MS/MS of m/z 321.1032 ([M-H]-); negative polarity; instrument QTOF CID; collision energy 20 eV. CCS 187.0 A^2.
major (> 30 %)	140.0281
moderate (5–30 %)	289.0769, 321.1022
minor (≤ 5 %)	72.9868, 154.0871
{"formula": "C14H18N4O3S", "precursor_ion": "C14H17N4O3S-", "fragments": "289.0769 C13H13N4O2S-; 140.0281 C5H6N3S-", "smiles": "COCC(NC(=O)Nc1nnc(C2CC2)s1)c1ccc(C)o1", "name": "3-(5-cyclopropyl-1,3,4-thiadiazol-2-yl)-1-[2-methoxy-1-(5-methylfuran-2-yl)ethyl]urea"}
